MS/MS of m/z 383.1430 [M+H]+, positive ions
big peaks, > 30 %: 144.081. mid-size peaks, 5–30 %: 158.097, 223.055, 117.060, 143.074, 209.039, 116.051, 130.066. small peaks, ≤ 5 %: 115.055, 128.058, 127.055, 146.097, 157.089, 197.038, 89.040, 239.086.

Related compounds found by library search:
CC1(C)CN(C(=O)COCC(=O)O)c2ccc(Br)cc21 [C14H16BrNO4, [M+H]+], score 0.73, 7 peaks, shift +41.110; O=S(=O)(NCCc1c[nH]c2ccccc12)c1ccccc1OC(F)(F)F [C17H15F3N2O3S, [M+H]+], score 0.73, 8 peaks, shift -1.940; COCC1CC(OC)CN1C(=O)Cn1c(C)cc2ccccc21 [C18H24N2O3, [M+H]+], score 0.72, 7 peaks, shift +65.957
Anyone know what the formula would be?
C21H22N2O3S
Ion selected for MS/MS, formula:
C21H23N2O3S+
Peak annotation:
158.097 C11H12N+; 144.081 C10H10N+; 143.074 C10H9N+
What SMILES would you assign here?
O=S(N)(=O)c1ccc2c(c1)CC(C)N2CCOc1cccc2ccccc12
MS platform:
Bruker timsTOF Pro 2
Collision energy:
60 eV
CCS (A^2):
193.2
